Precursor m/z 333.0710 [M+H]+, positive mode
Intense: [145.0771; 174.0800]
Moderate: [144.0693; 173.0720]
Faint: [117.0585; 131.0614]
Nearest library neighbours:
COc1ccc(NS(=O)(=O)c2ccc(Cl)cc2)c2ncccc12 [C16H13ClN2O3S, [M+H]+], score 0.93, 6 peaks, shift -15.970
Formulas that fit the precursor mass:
C16H13FN2O3S (+1.9 ppm), C11H8F4N6O2 (-2.3 ppm), C9H17ClN2O9 (+4.4 ppm), C9H16ClF2N4O3P (+6.2 ppm), C9H15F6O4P (+7.6 ppm); 101 CHNOPSFCl formulas within 10 ppm
Which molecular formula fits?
C16H13FN2O3S
Looking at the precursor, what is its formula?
C16H14FN2O3S+
In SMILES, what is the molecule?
c1(S(=O)(=O)Nc2ccc(OC)c3cccnc23)ccc(F)cc1
Instrument:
Bruker timsTOF Pro 2
Energy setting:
40 eV
Collision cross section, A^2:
168.5
